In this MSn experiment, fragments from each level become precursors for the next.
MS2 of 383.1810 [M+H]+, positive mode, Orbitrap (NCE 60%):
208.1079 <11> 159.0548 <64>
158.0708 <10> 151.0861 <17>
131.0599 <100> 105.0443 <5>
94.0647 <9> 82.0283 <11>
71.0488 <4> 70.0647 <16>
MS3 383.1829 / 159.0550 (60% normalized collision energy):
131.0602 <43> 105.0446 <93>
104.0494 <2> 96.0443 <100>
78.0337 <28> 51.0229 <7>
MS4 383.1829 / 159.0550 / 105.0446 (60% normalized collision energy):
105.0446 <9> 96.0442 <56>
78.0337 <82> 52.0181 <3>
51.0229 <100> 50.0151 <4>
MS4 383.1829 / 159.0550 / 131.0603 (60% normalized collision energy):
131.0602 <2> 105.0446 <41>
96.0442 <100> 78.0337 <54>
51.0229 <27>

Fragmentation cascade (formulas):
C19H23N6O3+, minus C10H16N4O2 gives C9H7N2O+, minus C3H2O gives C6H5N2+
C19H23N6O3+, minus C10H16N4O2 gives C9H7N2O+, minus CO gives C8H7N2+
1. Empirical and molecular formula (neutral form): C19H22N6O3
2. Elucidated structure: Cn1c(N2CCC(NC(=O)Cc3cn4ccccc4n3)C2)cc(=O)n(C)c1=O
